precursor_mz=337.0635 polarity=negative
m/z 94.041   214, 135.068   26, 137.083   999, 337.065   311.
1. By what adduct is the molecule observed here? [M-H]-
2. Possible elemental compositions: C15H16Cl2N4O (+2.0 ppm), C8H18ClF2N4O4P (-4.3 ppm), C14H7FN8O2 (+9.4 ppm); 110 CHNOPSFCl formulas within 10 ppm
3. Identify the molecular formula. C15H16Cl2N4O
4. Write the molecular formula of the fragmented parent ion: C15H15Cl2N4O-
5. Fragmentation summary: 137.083 C6H9N4-, 94.041 C4H4N3-
6. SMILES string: C1C(c2nnc[nH]2)CCN1C(=O)C(C)c1ccc(Cl)c(Cl)c1
7. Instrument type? Bruker timsTOF Pro 2
8. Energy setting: 20/40/60 eV combined
9. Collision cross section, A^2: 180.2
